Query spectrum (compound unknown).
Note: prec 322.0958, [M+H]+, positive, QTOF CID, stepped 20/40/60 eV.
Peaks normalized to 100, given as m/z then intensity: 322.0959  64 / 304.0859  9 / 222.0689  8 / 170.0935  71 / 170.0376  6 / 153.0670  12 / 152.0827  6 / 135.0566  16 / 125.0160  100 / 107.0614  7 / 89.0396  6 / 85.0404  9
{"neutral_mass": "321.0880", "precursor_ion": "C15H17ClN3O3+", "fragments": "304.0859 C15H15ClN3O2+, 222.0689 C12H13ClNO+, 170.0935 C7H12N3O2+, 125.0160 C7H6Cl+, 85.0404 C3H5N2O+", "neutral_losses": "H2O (water) to 304.0859", "diagnostic_ions": "125.0160 = chlorobenzyl", "formula": "C15H16ClN3O3", "rdbe": "9", "groups": "amide; benzene ring; pyrazole; aryl chloride", "smiles": "O=C(Cc1cccc(Cl)c1)NC1COCC1Oc1cn[nH]c1"}
